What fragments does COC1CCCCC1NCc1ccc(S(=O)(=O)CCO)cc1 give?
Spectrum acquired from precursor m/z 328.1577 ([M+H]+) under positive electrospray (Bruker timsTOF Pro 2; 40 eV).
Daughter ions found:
77.039	38
79.055	57
81.070	173
91.055	147
107.049	1000
187.136	38
296.132	54
Ion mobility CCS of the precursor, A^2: 185.4
